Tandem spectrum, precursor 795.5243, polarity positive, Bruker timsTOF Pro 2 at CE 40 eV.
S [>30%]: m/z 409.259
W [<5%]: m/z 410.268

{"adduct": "[2M+Na]+", "formula": "C22H34N4O2"}
